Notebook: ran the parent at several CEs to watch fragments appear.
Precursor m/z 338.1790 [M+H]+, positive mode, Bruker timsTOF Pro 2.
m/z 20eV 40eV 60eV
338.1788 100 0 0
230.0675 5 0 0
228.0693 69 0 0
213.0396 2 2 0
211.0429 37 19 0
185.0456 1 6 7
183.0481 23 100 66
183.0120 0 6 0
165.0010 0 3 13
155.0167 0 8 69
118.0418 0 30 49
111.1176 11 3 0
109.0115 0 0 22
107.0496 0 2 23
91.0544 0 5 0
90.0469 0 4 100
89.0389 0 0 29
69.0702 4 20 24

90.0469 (C7H6+) becomes the base peak at high energy, while 338.1788 (C18H28NO3S+) holds that role at low energy.
Question: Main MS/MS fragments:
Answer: 228.0693 C10H14NO3S+, 211.0429 C10H11O3S+, 183.0481 C9H11O2S+, 165.0010 C8H5O2S+, 155.0167 C7H7O2S+, 118.0418 C8H6O+, 111.1176 C8H15+, 109.0115 C6H5S+
Question: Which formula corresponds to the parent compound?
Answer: C18H27NO3S
Question: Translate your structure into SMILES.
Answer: CCS(=O)(=O)c1cccc(CC(=O)NC2CC(C)CC(C)C2)c1
